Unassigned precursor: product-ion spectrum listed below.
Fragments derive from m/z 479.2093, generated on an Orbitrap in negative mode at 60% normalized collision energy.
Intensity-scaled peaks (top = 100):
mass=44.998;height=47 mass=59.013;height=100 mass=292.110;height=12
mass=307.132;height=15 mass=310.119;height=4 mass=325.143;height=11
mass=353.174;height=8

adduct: [M+HCOO]-
neutral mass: 434.2105
precursor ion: C25H32FO8-
fragments: 325.143 C20H21O4-, 59.013 C2H3O2-, 44.998 CHO2-
diagnostic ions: 59.013 = acetate or sugar cross-ring ion
formula: C24H31FO6
rdbe: 9
class: Pregnane steroids
groups: ester; ketone; alcohol; steroid-type tetracycle
smiles: CC(=O)OCC(=O)C1(O)C(C)CC2C3CCC4=CC(=O)C=CC4(C)C3(F)C(O)CC21C
name: Dexamethasone acetate
